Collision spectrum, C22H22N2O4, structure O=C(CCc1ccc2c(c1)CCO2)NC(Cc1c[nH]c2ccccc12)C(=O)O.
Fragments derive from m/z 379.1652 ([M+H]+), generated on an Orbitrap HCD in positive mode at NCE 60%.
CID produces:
Peak: 118.0650 / 23.9 C8H8N+; Peak: 132.0807 / 22.5 C9H10N+; Peak: 133.0647 / 100.0 C9H9O+; Peak: 144.0808 / 18.2 C10H10N+; Peak: 146.0600 / 86.5 C9H8NO+; Peak: 159.0916 / 28.0 C10H11N2+; Peak: 170.0602 / 11.3 C11H8NO+; Peak: 188.0707 / 22.9 C11H10NO2+
